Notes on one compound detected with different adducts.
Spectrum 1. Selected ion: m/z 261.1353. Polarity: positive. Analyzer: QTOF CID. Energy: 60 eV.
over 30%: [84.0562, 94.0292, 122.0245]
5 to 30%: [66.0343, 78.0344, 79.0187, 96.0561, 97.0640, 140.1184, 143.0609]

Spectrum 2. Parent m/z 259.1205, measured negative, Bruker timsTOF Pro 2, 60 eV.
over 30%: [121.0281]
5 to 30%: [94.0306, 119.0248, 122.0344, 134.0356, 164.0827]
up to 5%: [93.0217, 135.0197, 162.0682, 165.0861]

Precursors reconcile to 260.1280 from 261.1353 as [M+H]+; 260.1278 from 259.1205 as [M-H]-.
- Give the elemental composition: C13H16N4O2
- Label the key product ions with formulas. from the [M-H]- precursor, 164.0827 C8H10N3O-, 134.0356 C6H4N3O-, 119.0248 C6H3N2O-, 94.0306 C5H4NO-
- Deduced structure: CCCCc1cc(NC(=O)c2ccc(O)nc2)[nH]n1
